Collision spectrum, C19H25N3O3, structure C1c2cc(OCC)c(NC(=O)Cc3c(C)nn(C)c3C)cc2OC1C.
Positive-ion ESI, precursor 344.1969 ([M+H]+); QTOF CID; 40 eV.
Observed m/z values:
165.079 36% = C9H11NO2+
164.072 3% = C9H10NO2+
151.088 28% = C8H11N2O+
123.093 100% = C7H11N2+
82.066 3%
Ion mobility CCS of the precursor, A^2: 194.5
